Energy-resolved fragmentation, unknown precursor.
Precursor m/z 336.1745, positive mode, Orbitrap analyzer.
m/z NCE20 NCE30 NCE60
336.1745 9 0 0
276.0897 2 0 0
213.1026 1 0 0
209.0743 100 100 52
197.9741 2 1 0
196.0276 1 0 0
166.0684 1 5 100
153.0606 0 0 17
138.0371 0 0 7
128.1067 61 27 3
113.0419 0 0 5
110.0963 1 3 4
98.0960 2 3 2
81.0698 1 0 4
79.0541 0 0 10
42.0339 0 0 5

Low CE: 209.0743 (C10H13N2OS+) most intense. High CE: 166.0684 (C9H12NS+) most intense.
1. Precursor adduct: [M+H]+
2. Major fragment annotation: 209.0743 C10H13N2OS+, 166.0684 C9H12NS+, 153.0606 C8H11NS+, 128.1067 C7H14NO+, 79.0541 C6H7+
3. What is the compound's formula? C17H25N3O2S
4. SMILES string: n1c(CCNC(=O)N2CCC3(CCO3)CC2)sc2c1CCCC2
